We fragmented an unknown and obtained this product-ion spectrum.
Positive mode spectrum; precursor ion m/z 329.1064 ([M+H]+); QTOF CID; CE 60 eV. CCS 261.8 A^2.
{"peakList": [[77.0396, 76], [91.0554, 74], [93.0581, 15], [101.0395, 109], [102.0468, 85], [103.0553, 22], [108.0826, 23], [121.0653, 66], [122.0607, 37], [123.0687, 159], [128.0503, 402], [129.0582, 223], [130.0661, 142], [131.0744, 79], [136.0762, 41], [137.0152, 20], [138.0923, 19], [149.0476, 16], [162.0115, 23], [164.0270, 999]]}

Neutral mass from [M+H]+: 329.1064 - 1.0073 = 328.0991 Da.
68 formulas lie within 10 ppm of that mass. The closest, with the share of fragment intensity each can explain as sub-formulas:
C16H16N4O2S -0.8 ppm, 100%
C18H17ClN2O2 +3.9 ppm, 100%
C17H17N2O3P +4.4 ppm, 100%
C18H17ClN2O2 or C16H16N4O2S? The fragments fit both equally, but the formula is C18H17ClN2O2 (+3.9 ppm, RDBE 11).
Reading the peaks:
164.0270 C9H7ClN+, loss of C9H11NO2
131.0744 C9H9N+, loss of C9H9ClNO2
130.0661 C9H8N+, loss of C9H10ClNO2; indolylmethyl (quinolinium)
129.0582 C9H7N+, loss of C9H11ClNO2
128.0503 C9H6N+, loss of C9H12ClNO2
102.0468 C8H6+, loss of C10H12ClN2O2
101.0395 C8H5+, loss of C10H13ClN2O2
Here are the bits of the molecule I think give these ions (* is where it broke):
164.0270 *Cc1c[nH]c2cc(Cl)ccc12
131.0744 *Cc1c[nH]c2cc(*)ccc12
130.0661 *Cc1c[nH]c2cc(*)ccc12
129.0582 *Cc1c[nH]c2cc(*)ccc12
The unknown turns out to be 2-(6-chloro-1H-indol-3-yl)-N-(3-hydroxy-2,4-dimethylphenyl)acetamide; its formula is C18H17ClN2O2 and its SMILES is Cc1ccc(NC(=O)Cc2c[nH]c3cc(Cl)ccc23)c(C)c1O.
